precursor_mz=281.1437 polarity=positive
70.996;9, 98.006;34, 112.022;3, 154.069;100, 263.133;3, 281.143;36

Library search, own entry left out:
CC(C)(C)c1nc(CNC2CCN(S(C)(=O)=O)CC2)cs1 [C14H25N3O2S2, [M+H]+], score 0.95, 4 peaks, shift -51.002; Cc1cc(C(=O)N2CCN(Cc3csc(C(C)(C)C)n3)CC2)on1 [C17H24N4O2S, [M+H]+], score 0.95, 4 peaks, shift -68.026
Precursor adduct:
[M+H]+
Candidate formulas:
C13H20N4OS (+2.3 ppm), C10H18F6N2 (-3.5 ppm), C18H17FN2 (-4.1 ppm), C9H20N4O6 (-6.6 ppm); 18 CHNOPSFCl formulas within 10 ppm
Based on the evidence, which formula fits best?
C13H20N4OS
For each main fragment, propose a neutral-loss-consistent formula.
154.069 C8H12NS+; 98.006 C4H4NS+
Proposed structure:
CC(O)Cc1cn(Cc2csc(C(C)(C)C)n2)nn1
Substance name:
1-{1-[(2-tert-butyl-1,3-thiazol-4-yl)methyl]-1H-1,2,3-triazol-4-yl}propan-2-ol
Which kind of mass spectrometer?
Bruker timsTOF Pro 2
Energy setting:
20/40/60 eV combined
CCS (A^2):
169.1
